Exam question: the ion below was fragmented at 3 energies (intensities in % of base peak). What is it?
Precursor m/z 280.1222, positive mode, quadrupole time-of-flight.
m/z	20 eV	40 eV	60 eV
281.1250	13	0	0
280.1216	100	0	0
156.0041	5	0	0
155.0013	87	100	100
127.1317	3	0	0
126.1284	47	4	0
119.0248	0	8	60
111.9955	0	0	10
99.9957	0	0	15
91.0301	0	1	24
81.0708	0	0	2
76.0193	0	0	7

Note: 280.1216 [C14H19ClN3O+] is the top peak at low CE, replaced by 155.0013 [C6H4ClN2O+] once the energy is high.
{"adduct": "[M+H]+", "fragments": "155.0013 C6H4ClN2O+, 126.1284 C8H16N+, 119.0248 C6H3N2O+", "formula": "C14H18ClN3O", "smiles": "C1CCC2(C1)CCN(C(=O)Nc1cncc(Cl)c1)C2"}
